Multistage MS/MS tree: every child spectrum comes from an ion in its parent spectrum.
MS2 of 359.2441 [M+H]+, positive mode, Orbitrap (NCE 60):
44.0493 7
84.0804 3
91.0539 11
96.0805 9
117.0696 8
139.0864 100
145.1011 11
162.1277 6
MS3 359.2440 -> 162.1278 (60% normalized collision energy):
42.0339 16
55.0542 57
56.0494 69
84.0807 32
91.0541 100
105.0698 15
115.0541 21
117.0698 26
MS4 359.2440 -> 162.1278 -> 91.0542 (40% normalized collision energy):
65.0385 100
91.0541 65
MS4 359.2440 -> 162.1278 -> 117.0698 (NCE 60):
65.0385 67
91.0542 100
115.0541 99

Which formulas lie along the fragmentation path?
C20H31N4O2+ -(C9H15N3O2)-> C11H16N+ -(C4H9N)-> C7H7+
C20H31N4O2+ -(C9H15N3O2)-> C11H16N+ -(C2H7N)-> C9H9+
Which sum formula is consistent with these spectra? C20H30N4O2. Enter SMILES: N(C(=O)N1CCC(c2ccccc2)CC1)C1CCN(CC(=O)NC)CC1.
